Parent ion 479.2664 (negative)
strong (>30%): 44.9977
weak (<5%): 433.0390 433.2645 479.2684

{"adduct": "[M+HCOO]-", "candidate_formulas": "C26H34N4O2 (0.0 ppm), C22H39FO7 (+0.5 ppm), C18H36ClFN8O (-0.6 ppm); 31 CHNOPSFCl formulas within 5 ppm", "formula": "C26H34N4O2", "precursor_ion": "C27H35N4O4-", "groups": "amide; tertiary amine; aniline nitrogen; benzene ring; piperidine", "smiles": "N(C(=O)c1ccc(N2CCCC(C(N)=O)C2)cc1)C1CCN(CCc2ccccc2)CC1", "instrument": "Orbitrap ID-X", "collision_energy": "15% (normalized)"}
